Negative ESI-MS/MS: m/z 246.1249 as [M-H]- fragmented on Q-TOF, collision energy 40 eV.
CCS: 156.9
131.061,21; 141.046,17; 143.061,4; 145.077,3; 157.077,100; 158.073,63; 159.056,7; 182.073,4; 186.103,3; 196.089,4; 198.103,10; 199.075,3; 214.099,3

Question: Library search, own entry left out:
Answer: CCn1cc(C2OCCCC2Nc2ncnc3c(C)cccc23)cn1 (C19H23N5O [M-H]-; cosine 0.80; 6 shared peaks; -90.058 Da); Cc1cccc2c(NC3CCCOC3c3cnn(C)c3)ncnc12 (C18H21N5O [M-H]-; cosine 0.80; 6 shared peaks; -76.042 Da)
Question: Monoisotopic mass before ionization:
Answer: 247.1321
Question: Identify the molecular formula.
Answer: C13H17N3O2
Question: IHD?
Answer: 7
Question: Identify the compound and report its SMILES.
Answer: Cc1cccc2c(NC(C)(CO)CO)ncnc12
